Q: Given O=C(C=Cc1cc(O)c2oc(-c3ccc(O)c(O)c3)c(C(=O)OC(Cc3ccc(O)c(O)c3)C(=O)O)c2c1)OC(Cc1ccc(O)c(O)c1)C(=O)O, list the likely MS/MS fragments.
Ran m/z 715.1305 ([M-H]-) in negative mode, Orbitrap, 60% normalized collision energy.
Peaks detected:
# m/z  интенсивность  отнесение
134.0373  0.09  C8H6O2-
135.0451  1.00  C8H7O2-
221.0602  0.05  C15H9O2-
237.0549  0.04  C15H9O3-
239.0704  0.06  C15H11O3-
265.0494  0.06  C16H9O4-
267.0651  0.31  C16H11O4-
311.0544  0.73  C17H11O6-
